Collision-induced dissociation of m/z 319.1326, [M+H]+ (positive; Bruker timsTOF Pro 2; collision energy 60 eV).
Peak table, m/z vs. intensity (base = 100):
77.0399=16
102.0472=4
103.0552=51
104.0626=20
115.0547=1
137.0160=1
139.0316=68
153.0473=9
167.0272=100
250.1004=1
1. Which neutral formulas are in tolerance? C21H18O3 (-0.9 ppm), C16H19ClN4O (+1.8 ppm), C10H20F2N2O7 (+4.6 ppm), C13H23ClN4OS (-8.8 ppm); 55 CHNOPSFCl formulas within 10 ppm
2. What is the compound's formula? C16H19ClN4O
3. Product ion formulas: 167.0272 C9H8ClO+; 139.0316 C8H8Cl+; 104.0626 C8H8+; 103.0552 C8H7+; 77.0399 C6H5+
4. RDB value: 9
5. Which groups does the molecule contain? amide; benzene ring; pyrrolidine; aryl chloride
6. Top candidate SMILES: Cc1cc(Cl)c(C(=O)N2CCCC2Cn2ccnn2)cc1C
